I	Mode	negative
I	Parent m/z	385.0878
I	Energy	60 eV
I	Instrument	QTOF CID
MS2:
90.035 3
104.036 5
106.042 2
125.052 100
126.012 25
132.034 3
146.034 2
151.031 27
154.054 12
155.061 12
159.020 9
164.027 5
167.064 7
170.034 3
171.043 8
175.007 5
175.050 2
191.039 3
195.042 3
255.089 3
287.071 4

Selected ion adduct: [M-H]-
Composition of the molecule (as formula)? C19H16ClFN4O2
Structure, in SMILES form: CC(=O)Nc1ccc(F)c(NC(=O)c2cnn(-c3ccccc3Cl)c2C)c1
